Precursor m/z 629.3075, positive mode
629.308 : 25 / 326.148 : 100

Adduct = [2M+Na]+
Neutral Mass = 303.1583
Formula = C16H21N3O3
Fragments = 326.148 C16H21N3NaO3+
Instrument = Bruker timsTOF Pro 2
Collision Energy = 20 eV
Ccs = 272.1
